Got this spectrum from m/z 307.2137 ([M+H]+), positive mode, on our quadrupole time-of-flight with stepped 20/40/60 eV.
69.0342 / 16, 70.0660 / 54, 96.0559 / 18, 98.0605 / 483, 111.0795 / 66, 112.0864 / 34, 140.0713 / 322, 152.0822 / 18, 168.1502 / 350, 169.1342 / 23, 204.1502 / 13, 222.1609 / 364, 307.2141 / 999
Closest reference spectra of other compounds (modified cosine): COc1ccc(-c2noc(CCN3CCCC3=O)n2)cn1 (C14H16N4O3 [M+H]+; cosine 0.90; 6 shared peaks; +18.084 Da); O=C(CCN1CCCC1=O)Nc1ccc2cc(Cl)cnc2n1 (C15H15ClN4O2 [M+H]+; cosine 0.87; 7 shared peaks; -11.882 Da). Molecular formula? C16H26N4O2. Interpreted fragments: 222.1609 C12H20N3O+, 168.1502 C9H18N3+, 140.0713 C7H10NO2+, 98.0605 C5H8NO+, 70.0660 C4H8N+. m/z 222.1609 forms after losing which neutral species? C4H7NO. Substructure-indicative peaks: 70.0660 = pyrrolinium (proline/pyrrolidine immonium). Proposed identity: N-[3-(2,2-dimethylpropyl)-1-methyl-1H-pyrazol-5-yl]-3-(2-oxopyrrolidin-1-yl)propanamide. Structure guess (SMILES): Cn1nc(CC(C)(C)C)cc1NC(=O)CCN1CCCC1=O.
